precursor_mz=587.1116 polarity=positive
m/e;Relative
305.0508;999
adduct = [2M+Na]+
formula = C11H14N4OS2
instrument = Bruker timsTOF Pro 2
collision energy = stepped 20/40/60 eV
ccs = 232.1
